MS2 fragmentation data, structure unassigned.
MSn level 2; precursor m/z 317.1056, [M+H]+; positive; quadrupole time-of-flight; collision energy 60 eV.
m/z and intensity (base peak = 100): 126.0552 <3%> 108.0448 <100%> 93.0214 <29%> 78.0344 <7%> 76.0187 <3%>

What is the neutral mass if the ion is [M+H]+? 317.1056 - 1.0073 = 316.0983 Da.
Taking C17H17ClN2O2 from the 61 candidates at 10 ppm (+1.5 ppm error, RDBE 10).
Subformula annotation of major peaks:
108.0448 C6H6NO+, loss of C11H12ClNO
78.0344 C5H4N+, loss of C12H14ClNO2
76.0187 C5H2N+, loss of C12H16ClNO2
ID: c12cc(Cl)ccc1N(C(=O)c1cc(OC)ccn1)CCCC2  FORMULA: C17H17ClN2O2
